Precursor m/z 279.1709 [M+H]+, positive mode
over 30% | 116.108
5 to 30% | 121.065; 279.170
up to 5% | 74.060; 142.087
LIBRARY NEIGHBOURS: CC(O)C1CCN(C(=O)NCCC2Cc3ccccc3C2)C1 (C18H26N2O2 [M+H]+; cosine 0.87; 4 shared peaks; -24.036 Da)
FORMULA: C15H22N2O3
FRAGMENTS: 142.087 C7H12NO2+; 121.065 C8H9O+; 116.108 C6H14NO+; 74.060 C3H8NO+
RDBE: 6
NAME: 2-ethyl-N-[(3-methoxyphenyl)methyl]morpholine-4-carboxamide
SMILES: C(=O)(NCc1cccc(OC)c1)N1CCOC(CC)C1
INSTRUMENT: Bruker timsTOF Pro 2
COLLISION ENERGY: 20 eV
CCS: 168.7
